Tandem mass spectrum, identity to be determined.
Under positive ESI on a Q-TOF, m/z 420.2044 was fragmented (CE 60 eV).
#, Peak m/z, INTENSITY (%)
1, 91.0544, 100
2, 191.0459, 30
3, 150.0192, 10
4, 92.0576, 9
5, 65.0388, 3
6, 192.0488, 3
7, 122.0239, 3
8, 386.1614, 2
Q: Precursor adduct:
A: [M+H]+
Q: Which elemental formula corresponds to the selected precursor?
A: C23H26N5O3+
Q: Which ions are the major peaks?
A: 191.0459 C9H7N2O3+, 91.0544 C7H7+
Q: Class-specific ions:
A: 91.0544 = benzyl/tropylium
Q: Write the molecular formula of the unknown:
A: C23H25N5O3
Q: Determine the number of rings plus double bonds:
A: 14
Q: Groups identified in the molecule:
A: amide, benzene ring, furan, pyrazole, pyrimidine
Q: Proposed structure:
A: Cc1oc2ncn(C)c(=O)c2c1C(=O)Nc1cc(C(C)(C)C)nn1Cc1ccccc1
